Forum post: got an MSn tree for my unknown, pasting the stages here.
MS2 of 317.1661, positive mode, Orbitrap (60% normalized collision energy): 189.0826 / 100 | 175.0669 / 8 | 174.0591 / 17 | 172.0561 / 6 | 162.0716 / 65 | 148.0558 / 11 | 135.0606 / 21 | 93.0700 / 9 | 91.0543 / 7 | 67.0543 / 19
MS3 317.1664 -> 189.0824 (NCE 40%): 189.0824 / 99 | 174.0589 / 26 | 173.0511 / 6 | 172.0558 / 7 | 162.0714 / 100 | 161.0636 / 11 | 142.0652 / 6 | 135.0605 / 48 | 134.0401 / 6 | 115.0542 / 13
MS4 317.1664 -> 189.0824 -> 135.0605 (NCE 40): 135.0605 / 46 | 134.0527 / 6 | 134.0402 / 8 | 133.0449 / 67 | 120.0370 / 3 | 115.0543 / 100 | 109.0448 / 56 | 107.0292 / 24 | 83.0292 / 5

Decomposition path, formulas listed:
C18H22FN2O2+ -(C7H12O2)-> C11H10FN2+ -(C2H2N2)-> C9H8F+
adduct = [M+H]+
formula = C18H21FN2O2
smiles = OC1CCC(C(O)CC2c3c(F)cccc3-c3cncn32)CC1
